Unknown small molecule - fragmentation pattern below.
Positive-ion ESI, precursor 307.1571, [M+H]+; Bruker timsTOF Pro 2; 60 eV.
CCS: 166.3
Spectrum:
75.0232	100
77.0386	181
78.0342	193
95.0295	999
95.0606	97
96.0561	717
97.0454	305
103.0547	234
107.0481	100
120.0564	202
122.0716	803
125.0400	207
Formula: C15H19FN4O2
Smiles: OC(CNC1CCc2ncnn2C1)COc1ccc(F)cc1
